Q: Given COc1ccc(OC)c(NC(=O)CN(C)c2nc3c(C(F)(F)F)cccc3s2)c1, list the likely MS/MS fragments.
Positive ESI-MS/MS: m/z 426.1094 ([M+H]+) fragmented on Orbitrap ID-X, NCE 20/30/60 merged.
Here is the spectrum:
#	peak_mz	rel. int.	label
1	162.0006	0.044
2	180.0112	0.144
3	184.0026	0.093	C8H4F2NS+
4	225.0292	0.160	C10H7F2N2S+
5	245.0355	1.000	C10H8F3N2S+
6	273.0303	0.481	C11H8F3N2OS+
7	426.1084	0.057	C19H19F3N3O3S+
